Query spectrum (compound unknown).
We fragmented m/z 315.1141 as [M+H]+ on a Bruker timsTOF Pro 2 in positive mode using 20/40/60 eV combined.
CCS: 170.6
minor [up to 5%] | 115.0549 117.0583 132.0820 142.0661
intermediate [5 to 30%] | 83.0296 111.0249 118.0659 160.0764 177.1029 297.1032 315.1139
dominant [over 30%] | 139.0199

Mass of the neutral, [M+H]+ basis: 315.1141 - 1.0073 = 314.1068 Da
formula_candidates=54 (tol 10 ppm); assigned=C17H15FN2O3; error=+0.5 ppm; rdbe=11
How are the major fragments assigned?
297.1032 C17H14FN2O2+, loss of water (H2O)
139.0199 C7H4FO2+, loss of C10H12N2O
111.0249 C6H4FO+, loss of C11H12N2O2
83.0296 C5H4F+, loss of C12H12N2O3
Annotated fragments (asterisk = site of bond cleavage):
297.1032 *c1ccc(C(=O)NCC2CC(=O)Nc3ccccc32)c(F)c1
139.0199 *C(=O)c1ccc(O)cc1F
111.0249 *c1ccc(O)cc1F
Answer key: 2-fluoro-4-hydroxy-N-[(2-oxo-1,2,3,4-tetrahydroquinolin-4-yl)methyl]benzamide (C17H15FN2O3); SMILES O=C1CC(CNC(=O)c2ccc(O)cc2F)c2ccccc2N1
